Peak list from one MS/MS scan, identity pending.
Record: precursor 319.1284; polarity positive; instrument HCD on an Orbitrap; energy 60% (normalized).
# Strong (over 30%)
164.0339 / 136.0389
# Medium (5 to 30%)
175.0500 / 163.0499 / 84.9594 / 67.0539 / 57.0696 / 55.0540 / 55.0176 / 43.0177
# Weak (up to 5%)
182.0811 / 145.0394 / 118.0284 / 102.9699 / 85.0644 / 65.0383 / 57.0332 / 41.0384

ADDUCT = [M+H]+
FORMULA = C16H18N2O5
SMILES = O=C(O)CCN(C(=O)c1nccc2occc12)C1CCOCC1
